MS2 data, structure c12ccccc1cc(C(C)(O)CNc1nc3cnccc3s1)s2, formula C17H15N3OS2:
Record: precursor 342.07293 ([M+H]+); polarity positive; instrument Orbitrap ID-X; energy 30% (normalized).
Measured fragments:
strong (>30%): 290.07477 291.08264 324.06226 [C17H14N3S2+]
medium (5-30%): 342.07269 [C17H16N3OS2+]
weak (<5%): 281.02045 297.05182
